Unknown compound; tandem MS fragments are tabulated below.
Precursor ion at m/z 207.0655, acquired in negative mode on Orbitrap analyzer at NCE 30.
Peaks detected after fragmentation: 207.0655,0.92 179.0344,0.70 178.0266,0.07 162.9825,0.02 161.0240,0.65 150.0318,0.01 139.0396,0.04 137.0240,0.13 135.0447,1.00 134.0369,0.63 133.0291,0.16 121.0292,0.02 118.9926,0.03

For [M-H]- the neutral molecule weighs 207.0655 + 1.0073 = 208.0728.
Note: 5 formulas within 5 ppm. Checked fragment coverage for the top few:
C5H13N4O3P +1.2 ppm, 76%
C9H14F2OS -2.7 ppm, 46%
C12H13FS +2.8 ppm, 0%
C11H12O4 -3.8 ppm, 98%
Chosen: C11H12O4. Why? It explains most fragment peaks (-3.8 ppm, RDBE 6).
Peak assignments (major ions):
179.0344 C9H7O4-, loss of ethylene (C2H4); caffeate
161.0240 C9H5O3-, loss of ethanol (C2H6O)
135.0447 C8H7O2-, loss of C3H4O2
134.0369 C8H6O2-, loss of C3H5O2
133.0291 C8H5O2-, loss of C3H6O2
Final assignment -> Ethyl caffeate, C11H12O4, CCOC(=O)C=Cc1ccc(O)c(O)c1
Compound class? Hydroxycinnamic acids and derivatives
